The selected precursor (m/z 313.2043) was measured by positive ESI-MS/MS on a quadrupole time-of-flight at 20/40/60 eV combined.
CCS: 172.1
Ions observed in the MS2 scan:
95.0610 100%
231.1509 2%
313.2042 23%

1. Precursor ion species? [M+H]+
2. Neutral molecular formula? C15H25FN4O2
3. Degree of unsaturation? 5
4. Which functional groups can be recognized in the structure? amide; alcohol; tertiary amine; pyrrolidine; pyrazole
5. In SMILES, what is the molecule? CC(C)C(O)C(=O)NCC1CC(F)CN1Cc1cnn(C)c1
